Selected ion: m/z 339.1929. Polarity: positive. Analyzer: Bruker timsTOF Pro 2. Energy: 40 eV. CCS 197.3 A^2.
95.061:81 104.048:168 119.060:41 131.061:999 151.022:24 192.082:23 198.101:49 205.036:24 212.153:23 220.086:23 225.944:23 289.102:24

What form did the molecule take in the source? [M+H]+
What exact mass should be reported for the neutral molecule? 338.1855
Deduce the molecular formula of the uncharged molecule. C18H22N6O
What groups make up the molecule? lactam; secondary amine; pyridine; pyrazole
Putative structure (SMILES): CN1C(=O)CCC(NCc2cnn3ccccc23)C1c1ccnn1C
Name: (5R,6R)-1-methyl-6-(1-methyl-1H-pyrazol-5-yl)-5-[({pyrazolo[1,5-a]pyridin-3-yl}methyl)amino]piperidin-2-one
